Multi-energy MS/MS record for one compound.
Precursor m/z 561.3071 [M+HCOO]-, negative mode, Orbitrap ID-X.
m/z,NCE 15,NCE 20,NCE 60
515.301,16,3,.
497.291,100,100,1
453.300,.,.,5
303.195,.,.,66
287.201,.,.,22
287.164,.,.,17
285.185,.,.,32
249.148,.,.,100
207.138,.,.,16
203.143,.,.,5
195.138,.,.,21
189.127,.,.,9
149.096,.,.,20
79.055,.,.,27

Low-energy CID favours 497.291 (C30H41O6-), whereas high-energy CID favours 249.148 (C15H21O3-).
Fragments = 515.301 C30H43O7-; 497.291 C30H41O6-; 303.195 C19H27O3-; 287.201 C19H27O2-; 287.164 C18H23O3-; 285.185 C19H25O2-; 249.148 C15H21O3-; 207.138 C13H19O2-
Formula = C30H44O7
Smiles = CC(CC(=O)CC(C)C1CC(=O)C2(C)C3=C(C(=O)CC12C)C1(C)CCC(O)C(C)(C)C1CC3O)C(=O)O
Name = Ganoderic acid B
Main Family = Ganodermataceae
